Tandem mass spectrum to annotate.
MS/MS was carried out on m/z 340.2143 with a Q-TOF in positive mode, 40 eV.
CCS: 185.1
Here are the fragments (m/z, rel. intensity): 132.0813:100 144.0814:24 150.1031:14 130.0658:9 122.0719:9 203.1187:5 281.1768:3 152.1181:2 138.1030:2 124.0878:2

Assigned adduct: [M+H]+. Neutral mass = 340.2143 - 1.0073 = 339.2070 Da.
My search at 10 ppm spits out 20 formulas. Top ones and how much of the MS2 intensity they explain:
C16H26FN5O2 -0.1 ppm, 100%
C17H30N3O2P -1.6 ppm, 100%
C18H30ClN3O -2.1 ppm, 78%
C19H25N5O +3.3 ppm, 100%
C16H29N5OS -6.7 ppm, 98%
Candidate C19H25N5O preferred (+3.3 ppm, RDBE 10); candidates such as C16H26FN5O2 achieve the same coverage only with more heteroatom kinds.
Here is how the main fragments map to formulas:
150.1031 C8H12N3+, loss of C11H14N2O
144.0814 C10H10N+, loss of C9H16N4O
132.0813 C9H10N+, loss of C10H16N4O
130.0658 C9H8N+, loss of C10H18N4O
122.0719 C6H8N3+, loss of C13H18N2O
This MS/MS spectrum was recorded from CNC(=O)C1Cc2ccccc2CN1Cc1nnc(C2CCC2)n1C, which has the formula C19H25N5O.
